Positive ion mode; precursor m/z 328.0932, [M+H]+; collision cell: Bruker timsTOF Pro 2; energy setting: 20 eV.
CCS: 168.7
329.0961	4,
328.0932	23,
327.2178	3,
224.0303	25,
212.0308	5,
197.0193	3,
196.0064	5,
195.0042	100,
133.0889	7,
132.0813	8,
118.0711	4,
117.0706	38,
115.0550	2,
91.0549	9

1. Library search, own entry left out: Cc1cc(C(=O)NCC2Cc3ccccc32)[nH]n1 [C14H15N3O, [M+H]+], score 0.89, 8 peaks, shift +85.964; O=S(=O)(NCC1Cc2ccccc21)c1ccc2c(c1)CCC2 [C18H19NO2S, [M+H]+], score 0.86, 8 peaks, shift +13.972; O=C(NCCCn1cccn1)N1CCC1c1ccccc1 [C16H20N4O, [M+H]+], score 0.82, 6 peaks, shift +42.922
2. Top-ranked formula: C14H15F2N3O2S
3. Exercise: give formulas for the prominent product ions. 224.0303 C6H8F2N3O2S+; 195.0042 C5H5F2N2O2S+; 132.0813 C9H10N+
4. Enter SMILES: O=S(=O)(NCC1Cc2ccccc21)c1cnn(CC(F)F)c1
